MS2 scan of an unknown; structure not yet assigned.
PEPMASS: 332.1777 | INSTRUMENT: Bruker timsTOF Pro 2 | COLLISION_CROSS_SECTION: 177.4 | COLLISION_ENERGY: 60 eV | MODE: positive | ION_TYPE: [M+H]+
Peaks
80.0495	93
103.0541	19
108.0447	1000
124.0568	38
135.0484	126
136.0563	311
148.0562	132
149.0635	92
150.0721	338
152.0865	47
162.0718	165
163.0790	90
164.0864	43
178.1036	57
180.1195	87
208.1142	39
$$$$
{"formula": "C18H22FN3O2", "name": "N-{1-[5-fluoro-2-(morpholin-4-yl)phenyl]ethyl}-2-methyl-1H-pyrrole-3-carboxamide", "smiles": "Cc1[nH]ccc1C(=O)NC(C)c1cc(F)ccc1N1CCOCC1"}
